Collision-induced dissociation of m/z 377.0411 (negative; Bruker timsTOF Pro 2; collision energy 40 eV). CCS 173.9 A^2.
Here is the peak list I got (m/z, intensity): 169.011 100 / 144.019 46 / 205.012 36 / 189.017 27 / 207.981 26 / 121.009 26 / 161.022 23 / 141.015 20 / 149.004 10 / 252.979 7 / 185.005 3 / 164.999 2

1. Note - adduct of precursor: [M-H]-
2. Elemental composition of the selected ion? C14H12F3N2O5S-
3. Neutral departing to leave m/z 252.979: C6H8N2O
4. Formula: C14H13F3N2O5S
5. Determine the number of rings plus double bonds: 8
6. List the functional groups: carboxylic acid; sulfonamide; benzene ring; trifluoromethyl
7. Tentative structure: FC(F)(F)c1cc(S(=O)(=O)Nc2c(C)noc2CC)ccc1C(=O)O
